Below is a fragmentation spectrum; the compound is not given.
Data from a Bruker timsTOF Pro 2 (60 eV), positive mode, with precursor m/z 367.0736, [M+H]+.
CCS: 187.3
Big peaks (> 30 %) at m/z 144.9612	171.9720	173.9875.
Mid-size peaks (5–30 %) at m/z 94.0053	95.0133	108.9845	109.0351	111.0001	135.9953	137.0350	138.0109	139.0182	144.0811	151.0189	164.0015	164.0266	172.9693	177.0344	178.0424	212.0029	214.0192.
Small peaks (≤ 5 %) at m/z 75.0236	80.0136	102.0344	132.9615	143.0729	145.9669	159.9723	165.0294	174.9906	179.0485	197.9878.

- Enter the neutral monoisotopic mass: 366.0650
- Precursor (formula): C16H17Cl2N4O2+
- Fragment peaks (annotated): 214.0192 C10H10Cl2N+; 178.0424 C10H9ClN+; 173.9875 C7H6Cl2N+; 171.9720 C7H4Cl2N+; 164.0266 C9H7ClN+; 144.9612 C6H3Cl2+; 137.0350 C6H5N2O2+; 111.0001 C6H4Cl+
- Annotate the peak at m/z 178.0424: C10H9ClN+
- Identify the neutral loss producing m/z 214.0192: C6H7N3O2
- What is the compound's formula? C16H16Cl2N4O2
- Rings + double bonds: 10
- Which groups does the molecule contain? amide; aniline nitrogen; benzene ring; pyrrolidine; aryl chloride
- Structure, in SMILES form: Cn1nc(C(=O)NC2CCN(c3ccc(Cl)cc3Cl)C2)ccc1=O
